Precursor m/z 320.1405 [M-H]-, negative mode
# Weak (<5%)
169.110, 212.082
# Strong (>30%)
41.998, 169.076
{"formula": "C19H19N3O2", "fragments": "169.076 C11H9N2-, 41.998 CNO-", "smiles": "CC(NC(=O)OCc1ccccc1)c1ncc(-c2ccccc2)[nH]1", "instrument": "Orbitrap ID-X", "collision_energy": "15% (normalized)"}
